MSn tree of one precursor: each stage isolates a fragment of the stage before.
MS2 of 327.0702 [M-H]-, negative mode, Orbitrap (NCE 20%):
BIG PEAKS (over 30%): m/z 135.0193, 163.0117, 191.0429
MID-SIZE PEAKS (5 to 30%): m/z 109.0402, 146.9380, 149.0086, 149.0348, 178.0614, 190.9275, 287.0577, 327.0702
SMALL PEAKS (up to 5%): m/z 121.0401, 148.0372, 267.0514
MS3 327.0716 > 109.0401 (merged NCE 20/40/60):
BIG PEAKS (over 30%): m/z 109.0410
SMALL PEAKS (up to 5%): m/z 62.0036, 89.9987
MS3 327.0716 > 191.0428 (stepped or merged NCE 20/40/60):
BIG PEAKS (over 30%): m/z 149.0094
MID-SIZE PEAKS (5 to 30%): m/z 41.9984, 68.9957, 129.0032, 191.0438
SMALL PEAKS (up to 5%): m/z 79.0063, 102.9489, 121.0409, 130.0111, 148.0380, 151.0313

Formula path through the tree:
C13H10F3N4O3- -(C8H5F3N2O2)-> C5H5N2O-
{"formula": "C13H11F3N4O3", "smiles": "CC(C(=O)Nc1ncccc1O)n1nc(C(F)(F)F)ccc1=O"}
